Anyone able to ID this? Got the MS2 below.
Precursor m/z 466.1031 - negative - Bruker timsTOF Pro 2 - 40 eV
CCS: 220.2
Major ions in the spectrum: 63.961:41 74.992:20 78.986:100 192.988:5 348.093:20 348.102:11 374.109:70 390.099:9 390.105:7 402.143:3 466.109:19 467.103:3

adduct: [M-H]-
formula: C21H26ClN3O3S2
smiles: O=C(CN1CCN(Cc2ccc(-c3ccccc3Cl)s2)CC1)NC1CCS(=O)(=O)C1
